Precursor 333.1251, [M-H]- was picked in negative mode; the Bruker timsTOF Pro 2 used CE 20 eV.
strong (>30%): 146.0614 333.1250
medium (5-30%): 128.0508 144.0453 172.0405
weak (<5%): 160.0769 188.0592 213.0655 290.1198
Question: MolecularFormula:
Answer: C20H18N2O3
Question: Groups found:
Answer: amide, lactam, benzene ring, furan
Question: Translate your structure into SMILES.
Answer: Cc1c(CNC(=O)C2CC(=O)Nc3ccccc32)oc2ccccc12
